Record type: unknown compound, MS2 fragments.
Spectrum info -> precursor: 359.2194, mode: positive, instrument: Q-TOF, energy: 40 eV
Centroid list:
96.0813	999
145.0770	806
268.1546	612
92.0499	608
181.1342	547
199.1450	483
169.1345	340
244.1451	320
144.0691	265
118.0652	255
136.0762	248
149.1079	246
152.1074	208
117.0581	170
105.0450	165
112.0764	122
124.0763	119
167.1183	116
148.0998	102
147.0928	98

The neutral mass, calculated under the [M+H]+ assumption, is 359.2194 - 1.0073 = 358.2121 Da.
Only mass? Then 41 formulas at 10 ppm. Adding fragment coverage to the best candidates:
C18H26N6O2 +1.1 ppm, 100%
C15H27FN6O3 -2.1 ppm, 84%
C16H31N4O3P -3.5 ppm, 84%
C18H31FN2O2S +8.6 ppm, 80%
C13H24F2N10 -9.0 ppm, 81%
The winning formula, C18H26N6O2, shows a +1.1 ppm deviation and RDBE 9.
Key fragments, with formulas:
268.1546 C15H18N5+, loss of C3H9NO2
199.1450 C10H19N2O2+, loss of C8H8N4
181.1342 C10H17N2O+, loss of C8H10N4O
96.0813 C6H10N+, loss of C12H17N5O2
92.0499 C6H6N+, loss of C12H21N5O2
Product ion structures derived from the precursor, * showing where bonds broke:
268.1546 *CC1(*)CCCN(Cc2cn(Cc3cccnc3)nn2)C1
199.1450 *CN1CCCC(O)(CC(=O)N(C)C)C1
181.1342 *CN1CCCC(*)(CC(=O)N(C)C)C1
92.0499 *Cc1cccnc1
Name: 2-[3-hydroxy-1-({1-[(pyridin-3-yl)methyl]-1H-1,2,3-triazol-4-yl}methyl)piperidin-3-yl]-N,N-dimethylacetamide; Formula: C18H26N6O2; SMILES: CN(C)C(=O)CC1(O)CCCN(Cc2cn(Cc3cccnc3)nn2)C1
